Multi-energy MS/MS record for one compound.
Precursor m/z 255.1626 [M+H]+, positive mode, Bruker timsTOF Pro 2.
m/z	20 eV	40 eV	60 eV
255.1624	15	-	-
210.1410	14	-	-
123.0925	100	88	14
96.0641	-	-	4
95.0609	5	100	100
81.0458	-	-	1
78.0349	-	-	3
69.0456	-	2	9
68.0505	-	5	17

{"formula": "C12H19FN4O", "smiles": "CCn1cc(CCN2CC(F)CC2C(N)=O)cn1"}
